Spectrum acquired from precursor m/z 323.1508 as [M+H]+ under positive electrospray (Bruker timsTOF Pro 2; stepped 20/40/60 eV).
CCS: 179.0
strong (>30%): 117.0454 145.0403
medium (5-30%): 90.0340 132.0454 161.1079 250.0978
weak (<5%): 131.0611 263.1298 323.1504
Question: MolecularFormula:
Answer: C18H18N4O2
Question: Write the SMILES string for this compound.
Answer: C(C)(=O)N(C)Cc1ccccc1NC(=O)c1ccc2[nH]cnc2c1
